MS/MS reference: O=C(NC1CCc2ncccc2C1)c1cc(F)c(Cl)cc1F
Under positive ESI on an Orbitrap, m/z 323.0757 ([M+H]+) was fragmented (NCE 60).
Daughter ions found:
115.054=8 C9H7+, 117.057=23 C8H7N+, 130.065=16 C9H8N+, 132.080=100 C9H10N+
